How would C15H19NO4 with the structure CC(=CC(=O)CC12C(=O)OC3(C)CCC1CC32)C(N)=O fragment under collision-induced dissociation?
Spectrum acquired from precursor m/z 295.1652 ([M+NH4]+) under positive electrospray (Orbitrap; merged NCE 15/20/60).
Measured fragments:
(84.0442, 11);(93.0697, 7);(105.0697, 17);(112.0393, 11);(135.0440, 13);(197.0963, 8);(215.1070, 19);(232.1336, 19);(243.1020, 18);(260.1284, 46);(261.1123, 53);(278.1391, 100)
